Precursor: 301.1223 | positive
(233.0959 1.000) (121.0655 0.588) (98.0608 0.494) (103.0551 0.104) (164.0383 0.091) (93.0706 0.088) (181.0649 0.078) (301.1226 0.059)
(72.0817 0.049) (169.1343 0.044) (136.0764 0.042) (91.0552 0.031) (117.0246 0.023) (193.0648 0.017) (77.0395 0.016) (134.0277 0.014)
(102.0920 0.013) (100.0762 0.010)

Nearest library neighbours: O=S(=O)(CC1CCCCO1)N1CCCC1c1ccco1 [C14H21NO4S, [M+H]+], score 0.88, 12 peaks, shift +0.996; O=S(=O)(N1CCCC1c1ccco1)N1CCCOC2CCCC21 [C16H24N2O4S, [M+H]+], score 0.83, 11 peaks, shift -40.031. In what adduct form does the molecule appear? [M+H]+. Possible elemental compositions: C13H20N2O4S (+2.2 ppm), C8H15F3N6O3 (-2.5 ppm), C16H17ClN4 (+2.8 ppm), C17H12N6 (+8.9 ppm); 43 CHNOPSFCl formulas within 10 ppm. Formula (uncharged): C13H20N2O4S. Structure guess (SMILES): CC1CN(S(=O)(=O)N2CCCC2c2ccco2)CCO1. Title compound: 4-{[2-(furan-2-yl)pyrrolidin-1-yl]sulfonyl}-2-methylmorpholine. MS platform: Bruker timsTOF Pro 2. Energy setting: 20 eV. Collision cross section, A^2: 156.4.
